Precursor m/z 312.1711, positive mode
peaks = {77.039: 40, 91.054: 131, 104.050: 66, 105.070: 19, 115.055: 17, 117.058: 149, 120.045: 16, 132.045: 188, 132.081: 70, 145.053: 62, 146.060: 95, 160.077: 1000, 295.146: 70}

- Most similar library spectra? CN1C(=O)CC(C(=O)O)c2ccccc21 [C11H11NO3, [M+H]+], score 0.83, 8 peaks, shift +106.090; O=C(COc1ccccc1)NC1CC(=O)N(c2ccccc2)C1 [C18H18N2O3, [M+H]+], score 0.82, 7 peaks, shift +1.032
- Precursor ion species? [M+H]+
- Elemental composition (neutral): C18H21N3O2
- Which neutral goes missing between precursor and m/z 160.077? C8H12N2O
- Assigned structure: c1cc(C)c(C(N)=O)c(NCC(=O)N(CC)c2ccccc2)c1
- Which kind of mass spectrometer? Bruker timsTOF Pro 2
- Energy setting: stepped 20/40/60 eV
- CCS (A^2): 174.5
